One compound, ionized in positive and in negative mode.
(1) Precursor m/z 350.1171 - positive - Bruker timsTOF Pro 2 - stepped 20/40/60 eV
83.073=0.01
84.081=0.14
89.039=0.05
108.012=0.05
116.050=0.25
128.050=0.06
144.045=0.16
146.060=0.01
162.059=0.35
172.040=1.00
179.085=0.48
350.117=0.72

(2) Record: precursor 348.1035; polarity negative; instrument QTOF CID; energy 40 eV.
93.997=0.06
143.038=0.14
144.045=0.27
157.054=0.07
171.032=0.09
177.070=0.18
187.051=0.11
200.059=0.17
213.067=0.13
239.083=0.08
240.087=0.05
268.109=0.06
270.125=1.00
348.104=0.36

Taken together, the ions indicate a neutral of 349.1098 from 350.1171 as [M+H]+, 349.1108 from 348.1035 as [M-H]-.
{"formula": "C16H19N3O4S", "fragments": "from the [M-H]- precursor, 270.125 C15H16N3O2-; 213.067 C12H9N2O2-; 200.059 C11H8N2O2-; 177.070 C6H13N2O2S-; 144.045 C9H6NO-", "smiles": "CS(=O)(=O)N1CCCC1CNC(=O)c1c[nH]c2ccccc2c1=O", "name": "N-{[(2R)-1-methanesulfonylpyrrolidin-2-yl]methyl}-4-oxo-1,4-dihydroquinoline-3-carboxamide"}
